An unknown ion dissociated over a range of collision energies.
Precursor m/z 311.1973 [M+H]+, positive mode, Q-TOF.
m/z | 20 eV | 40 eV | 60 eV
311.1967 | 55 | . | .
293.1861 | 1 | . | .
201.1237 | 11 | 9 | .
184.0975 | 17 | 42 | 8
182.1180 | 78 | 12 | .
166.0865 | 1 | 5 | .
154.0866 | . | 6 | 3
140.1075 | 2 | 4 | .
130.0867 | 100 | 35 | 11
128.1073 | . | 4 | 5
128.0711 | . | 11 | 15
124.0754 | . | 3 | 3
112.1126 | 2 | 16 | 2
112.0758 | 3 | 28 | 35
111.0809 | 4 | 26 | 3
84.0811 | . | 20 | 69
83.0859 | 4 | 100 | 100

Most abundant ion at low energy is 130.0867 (C6H12NO2+); at high energy it is 83.0859 (C6H11+).
Fragments	201.1237 C9H17N2O3+; 184.0975 C9H14NO3+; 182.1180 C10H16NO2+; 130.0867 C6H12NO2+; 128.0711 C6H10NO2+; 112.1126 C7H14N+; 112.0758 C6H10NO+; 111.0809 C7H11O+
Formula	C16H26N2O4
Smiles	O=C(O)C1CCCN(C(=O)CCNC(=O)C2CCCCC2)C1
Name	1-[3-(cyclohexylformamido)propanoyl]piperidine-3-carboxylic acid
